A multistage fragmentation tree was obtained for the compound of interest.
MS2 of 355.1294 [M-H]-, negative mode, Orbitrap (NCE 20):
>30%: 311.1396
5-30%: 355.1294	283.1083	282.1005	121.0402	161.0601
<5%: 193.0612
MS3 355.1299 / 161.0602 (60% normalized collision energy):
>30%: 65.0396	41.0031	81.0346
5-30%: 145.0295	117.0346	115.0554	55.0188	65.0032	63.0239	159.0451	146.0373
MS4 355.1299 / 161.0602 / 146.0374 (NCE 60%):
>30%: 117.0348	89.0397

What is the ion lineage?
C19H19N2O5-, minus C9H10N2O3 gives C10H9O2-, minus CH3 gives C9H6O2-
Top-ranked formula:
C19H20N2O5
SMILES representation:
CCOc1cc2c(cc1CNC(=O)c1cccc(C(=O)O)n1)OC(C)C2
